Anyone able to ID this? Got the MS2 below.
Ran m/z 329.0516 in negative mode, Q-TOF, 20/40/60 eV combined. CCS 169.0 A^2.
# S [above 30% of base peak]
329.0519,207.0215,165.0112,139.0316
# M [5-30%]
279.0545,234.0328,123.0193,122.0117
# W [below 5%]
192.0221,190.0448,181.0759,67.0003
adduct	[M-H]-
formula	C14H13ClF2N2O3
smiles	Cc1cccc(CC(=O)Nc2c(OC(F)F)noc2C)c1Cl
